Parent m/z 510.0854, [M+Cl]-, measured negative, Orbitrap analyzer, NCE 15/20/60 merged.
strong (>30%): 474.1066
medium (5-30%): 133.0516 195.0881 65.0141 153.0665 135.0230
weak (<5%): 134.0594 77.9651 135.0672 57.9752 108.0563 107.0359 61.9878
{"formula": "C18H23F2N5O4S2", "class": "Organosulfur compounds > Thioethers > Aryl thioethers", "smiles": "N(c1cc(NS(=O)(=O)N2CCC2)nc(SCc2cccc(F)c2F)n1)C(C)C(O)CO"}
